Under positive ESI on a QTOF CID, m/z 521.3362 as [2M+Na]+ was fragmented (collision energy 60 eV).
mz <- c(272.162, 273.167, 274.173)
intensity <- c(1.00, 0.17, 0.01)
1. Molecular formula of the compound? C15H23NO2
2. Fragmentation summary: 272.162 C15H23NNaO2+
